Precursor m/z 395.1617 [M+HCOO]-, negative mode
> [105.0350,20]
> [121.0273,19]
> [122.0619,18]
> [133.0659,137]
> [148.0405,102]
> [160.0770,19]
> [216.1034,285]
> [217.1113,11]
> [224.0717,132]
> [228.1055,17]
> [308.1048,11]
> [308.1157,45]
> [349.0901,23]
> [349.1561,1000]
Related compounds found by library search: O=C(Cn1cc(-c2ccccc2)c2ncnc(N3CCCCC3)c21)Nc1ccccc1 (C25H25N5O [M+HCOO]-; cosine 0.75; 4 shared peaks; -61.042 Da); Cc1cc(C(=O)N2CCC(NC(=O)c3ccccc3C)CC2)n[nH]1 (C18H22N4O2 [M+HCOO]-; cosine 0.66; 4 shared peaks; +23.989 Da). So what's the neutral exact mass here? 350.1630. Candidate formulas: C21H22N2O3 (+1.3 ppm), C13H26F4N2O2S (-4.6 ppm), C11H20F6N6 (-5.3 ppm), C13H27ClN6OS (-5.9 ppm), C18H23F5O (-9.7 ppm); 56 CHNOPSFCl formulas within 10 ppm. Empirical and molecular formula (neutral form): C21H22N2O3. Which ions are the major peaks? 349.1561 C21H21N2O3-; 216.1034 C13H14NO2-; 133.0659 C9H9O-. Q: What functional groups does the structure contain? amide; benzene ring. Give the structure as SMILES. Cc1ccc2c(c1)N(C(=O)c1cccc(C(=O)NC3CC3)c1)CC(C)O2. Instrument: Bruker timsTOF Pro 2. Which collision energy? 20/40/60 eV combined. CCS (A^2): 197.6.
